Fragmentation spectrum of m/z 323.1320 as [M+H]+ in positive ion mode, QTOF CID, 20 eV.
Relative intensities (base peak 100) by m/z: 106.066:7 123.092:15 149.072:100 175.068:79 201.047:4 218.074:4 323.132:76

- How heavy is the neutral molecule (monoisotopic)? 322.1241
- Formula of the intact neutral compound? C15H16F2N4O2
- Deduce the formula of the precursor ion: C15H17F2N4O2+
- Which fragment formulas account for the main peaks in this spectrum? 218.074 C8H10F2N3O2+; 201.047 C8H7F2N2O2+; 175.068 C7H9F2N2O+
- What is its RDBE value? 9
- What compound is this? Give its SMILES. CC(NC(=O)Nc1cccc(OCC(F)F)n1)c1ccncc1
- Proper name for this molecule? 3-[6-(2,2-difluoroethoxy)pyridin-2-yl]-1-[1-(pyridin-4-yl)ethyl]urea
